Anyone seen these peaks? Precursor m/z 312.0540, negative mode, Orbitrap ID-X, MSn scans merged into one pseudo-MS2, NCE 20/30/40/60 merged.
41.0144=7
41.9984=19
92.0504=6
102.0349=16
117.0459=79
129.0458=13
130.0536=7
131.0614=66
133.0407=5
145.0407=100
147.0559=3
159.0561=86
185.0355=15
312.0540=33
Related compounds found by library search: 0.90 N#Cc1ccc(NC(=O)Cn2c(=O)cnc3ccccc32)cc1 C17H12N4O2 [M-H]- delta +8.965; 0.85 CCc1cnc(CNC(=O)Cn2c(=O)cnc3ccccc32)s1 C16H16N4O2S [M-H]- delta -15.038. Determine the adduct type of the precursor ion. [M-H]-. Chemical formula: C16H12ClN3O2. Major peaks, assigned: 159.0561 C9H7N2O-, 145.0407 C8H5N2O-, 131.0614 C8H7N2-, 117.0459 C7H5N2-, 41.9984 CNO-. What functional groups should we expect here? amide, benzene ring, aryl chloride. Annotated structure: O=C(Cn1c(=O)cnc2ccccc21)Nc1ccc(Cl)cc1.
